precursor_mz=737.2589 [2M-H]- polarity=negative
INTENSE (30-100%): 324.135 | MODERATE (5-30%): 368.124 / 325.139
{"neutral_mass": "369.1325", "formula": "C19H19N3O5", "fragments": "368.124 C19H18N3O5-; 324.135 C18H18N3O3-", "smiles": "Cc1c(C(=O)Nc2ccc3oc(C(=O)O)cc3c2)cnn1C1CCOCC1", "instrument": "Bruker timsTOF Pro 2", "collision_energy": "40 eV", "ccs": "270.8"}
